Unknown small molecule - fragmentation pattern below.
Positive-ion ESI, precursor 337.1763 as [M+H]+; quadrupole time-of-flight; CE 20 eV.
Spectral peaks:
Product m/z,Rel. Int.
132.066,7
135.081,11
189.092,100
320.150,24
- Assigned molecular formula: C17H24N2O5
- Which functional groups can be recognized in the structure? amide; benzene ring
- SMILES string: O=C(NCC(Cc1ccc(OCC)cc1)C(N)=O)C1COCCO1
